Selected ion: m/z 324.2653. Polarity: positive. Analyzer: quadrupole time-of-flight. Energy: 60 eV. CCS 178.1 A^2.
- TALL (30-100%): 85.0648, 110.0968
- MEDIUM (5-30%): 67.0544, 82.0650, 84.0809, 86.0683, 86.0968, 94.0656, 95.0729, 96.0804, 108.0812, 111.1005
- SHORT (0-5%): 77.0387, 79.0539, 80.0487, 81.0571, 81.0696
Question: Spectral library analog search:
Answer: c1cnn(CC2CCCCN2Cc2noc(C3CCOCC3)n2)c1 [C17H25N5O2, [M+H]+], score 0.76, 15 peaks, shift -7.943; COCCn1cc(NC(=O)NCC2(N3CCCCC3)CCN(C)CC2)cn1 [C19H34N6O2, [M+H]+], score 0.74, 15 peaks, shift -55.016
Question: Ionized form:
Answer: [M+H]+
Question: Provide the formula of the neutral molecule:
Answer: C18H33N3O2
Question: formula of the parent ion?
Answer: C18H34N3O2+
Question: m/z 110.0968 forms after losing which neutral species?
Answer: C11H22N2O2
Question: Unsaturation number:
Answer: 4
Question: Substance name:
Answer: (2S,3R)-3-methyl-N-({1'-methyl-[1,4'-bipiperidin]-4'-yl}methyl)oxolane-2-carboxamide
Question: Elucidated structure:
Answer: CC1CCOC1C(=O)NCC1(N2CCCCC2)CCN(C)CC1
